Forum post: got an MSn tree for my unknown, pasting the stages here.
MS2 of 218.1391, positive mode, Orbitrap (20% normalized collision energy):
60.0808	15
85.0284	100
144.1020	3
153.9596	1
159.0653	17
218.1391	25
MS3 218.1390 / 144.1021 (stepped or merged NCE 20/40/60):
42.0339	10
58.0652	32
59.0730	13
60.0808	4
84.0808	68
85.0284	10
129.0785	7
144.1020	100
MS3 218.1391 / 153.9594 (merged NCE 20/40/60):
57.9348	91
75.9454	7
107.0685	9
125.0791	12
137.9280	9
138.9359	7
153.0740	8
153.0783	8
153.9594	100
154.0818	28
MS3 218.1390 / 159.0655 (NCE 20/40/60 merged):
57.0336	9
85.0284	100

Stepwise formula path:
C10H20NO4+, minus C3H6O2 gives C7H14NO2+
C10H20NO4+, minus C3H9N gives C7H11O4+
Precursor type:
[M]+
Chemical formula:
C10H20NO4+
What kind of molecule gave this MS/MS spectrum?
Fatty acid esters
Inferred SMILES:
CCC(=O)OC(CC(=O)O)C[N+](C)(C)C
Name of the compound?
Propionyl-L-Carnitine
